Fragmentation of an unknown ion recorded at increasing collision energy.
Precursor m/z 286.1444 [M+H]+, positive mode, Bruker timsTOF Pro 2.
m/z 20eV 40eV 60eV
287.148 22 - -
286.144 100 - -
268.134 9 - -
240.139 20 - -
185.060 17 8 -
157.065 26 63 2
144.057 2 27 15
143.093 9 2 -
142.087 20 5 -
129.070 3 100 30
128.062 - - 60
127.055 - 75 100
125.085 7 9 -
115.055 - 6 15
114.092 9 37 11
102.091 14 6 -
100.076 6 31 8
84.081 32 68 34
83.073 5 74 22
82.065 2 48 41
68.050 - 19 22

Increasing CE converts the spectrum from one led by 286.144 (C17H20NO3+) to one led by 127.055 (C10H7+).
Predicted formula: C17H19NO3. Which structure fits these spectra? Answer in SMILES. c1ccc2ccc(OCC(=O)N3CCCC(O)C3)cc2c1.
